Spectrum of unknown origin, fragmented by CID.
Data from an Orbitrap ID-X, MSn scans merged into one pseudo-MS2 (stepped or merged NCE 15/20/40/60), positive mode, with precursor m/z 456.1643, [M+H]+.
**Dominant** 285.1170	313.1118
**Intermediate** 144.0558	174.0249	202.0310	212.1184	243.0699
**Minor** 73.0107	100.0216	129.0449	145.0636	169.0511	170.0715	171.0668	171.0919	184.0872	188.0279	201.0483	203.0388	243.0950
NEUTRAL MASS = 455.1562
PRECURSOR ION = C21H26N7OS2+
FRAGMENTS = 313.1118 C16H17N4OS+; 285.1170 C15H17N4S+; 243.0699 C12H11N4S+; 203.0388 C9H7N4S+; 171.0668 C9H7N4+; 169.0511 C9H5N4+; 73.0107 C3H5S+
FORMULA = C21H25N7OS2
RDBE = 13
GROUPS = amide, thioether, benzene ring, indole
SMILES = CCCc1nnc(NC(=O)C(CC)Sc2nnc3c4ccccc4n(CCC)c3n2)s1
